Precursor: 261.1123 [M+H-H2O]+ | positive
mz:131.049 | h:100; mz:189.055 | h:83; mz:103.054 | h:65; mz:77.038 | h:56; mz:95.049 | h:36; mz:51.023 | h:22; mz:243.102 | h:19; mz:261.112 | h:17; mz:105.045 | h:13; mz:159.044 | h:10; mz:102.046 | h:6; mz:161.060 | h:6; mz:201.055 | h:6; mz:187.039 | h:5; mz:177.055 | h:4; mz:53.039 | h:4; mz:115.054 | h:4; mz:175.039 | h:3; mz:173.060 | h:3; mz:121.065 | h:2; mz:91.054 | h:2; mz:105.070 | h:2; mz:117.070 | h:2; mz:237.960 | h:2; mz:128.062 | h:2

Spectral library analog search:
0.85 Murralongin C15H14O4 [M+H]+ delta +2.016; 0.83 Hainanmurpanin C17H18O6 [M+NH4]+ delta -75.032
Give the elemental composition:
C15H18O5
Note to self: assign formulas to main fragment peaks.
189.055 C11H9O3+; 131.049 C9H7O+; 103.054 C8H7+
Characteristic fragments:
77.038 = phenyl
Rings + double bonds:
7
Groups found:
alcohol, methoxy, benzene ring
Write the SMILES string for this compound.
O(C)c1ccc2ccc(=O)oc2c1CC(O)C(C)(C)O
What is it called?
Meranzin
Instrument:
Orbitrap ID-X, MSn scans merged into one pseudo-MS2
CE:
NCE 15/20/40/60 merged
